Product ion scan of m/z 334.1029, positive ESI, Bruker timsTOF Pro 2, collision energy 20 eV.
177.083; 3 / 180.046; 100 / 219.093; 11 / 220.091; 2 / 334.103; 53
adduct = [M+H]+
candidate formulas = C16H16FN3O2S (+2.7 ppm), C15H21ClFNO2S (-2.8 ppm), C11H14F3N7S (-8.2 ppm); 73 CHNOPSFCl formulas within 10 ppm
formula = C16H16FN3O2S
groups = amide; benzene ring; thiazole; aryl fluoride
smiles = CC(=O)Nc1ccc(F)c(C(=O)N(c2nc(C)cs2)C2CC2)c1
